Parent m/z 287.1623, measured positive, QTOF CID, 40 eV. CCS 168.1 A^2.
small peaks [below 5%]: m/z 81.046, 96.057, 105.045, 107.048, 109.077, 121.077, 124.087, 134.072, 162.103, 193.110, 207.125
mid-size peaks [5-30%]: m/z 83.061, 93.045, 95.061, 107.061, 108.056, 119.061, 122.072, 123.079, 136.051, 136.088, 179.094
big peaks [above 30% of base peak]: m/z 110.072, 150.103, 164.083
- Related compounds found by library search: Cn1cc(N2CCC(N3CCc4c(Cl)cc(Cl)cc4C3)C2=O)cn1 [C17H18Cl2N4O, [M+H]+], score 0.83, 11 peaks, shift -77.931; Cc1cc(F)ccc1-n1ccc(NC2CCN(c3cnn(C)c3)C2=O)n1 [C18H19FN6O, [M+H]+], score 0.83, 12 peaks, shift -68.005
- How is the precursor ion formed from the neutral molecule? [M+H]+
- Which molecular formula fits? C14H18N6O
- Can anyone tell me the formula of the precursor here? C14H19N6O+
- Molecular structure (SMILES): CN(Cc1cnccn1)C1CCN(c2cnn(C)c2)C1=O
